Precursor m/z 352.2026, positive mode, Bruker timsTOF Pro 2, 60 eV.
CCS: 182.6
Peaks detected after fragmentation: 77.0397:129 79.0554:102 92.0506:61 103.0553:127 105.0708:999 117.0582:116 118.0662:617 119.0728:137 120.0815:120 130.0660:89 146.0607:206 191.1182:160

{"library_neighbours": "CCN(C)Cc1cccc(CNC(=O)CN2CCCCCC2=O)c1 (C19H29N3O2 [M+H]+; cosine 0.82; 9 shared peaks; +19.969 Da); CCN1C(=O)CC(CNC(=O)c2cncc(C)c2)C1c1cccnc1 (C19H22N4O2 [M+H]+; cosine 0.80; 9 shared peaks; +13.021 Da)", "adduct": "[M+H]+", "candidate_formulas": "C18H26FN3O3 (-1.4 ppm), C21H25N3O2 (+1.8 ppm), C20H30ClNO2 (-3.4 ppm), C15H27F2N3O4 (-4.7 ppm); 33 CHNOPSFCl formulas within 10 ppm", "formula": "C21H25N3O2", "fragments": "191.1182 C11H15N2O+; 146.0607 C9H8NO+; 118.0662 C8H8N+; 105.0708 C8H9+; 77.0397 C6H5+", "diagnostic_ions": "77.0397 = phenyl", "smiles": "c1ccc(C)c(CC(=O)NCC2CC(=O)N(CC)C2c2cccnc2)c1", "name": "N-{[(2R,3S)-1-ethyl-5-oxo-2-(pyridin-3-yl)pyrrolidin-3-yl]methyl}-2-(2-methylphenyl)acetamide"}
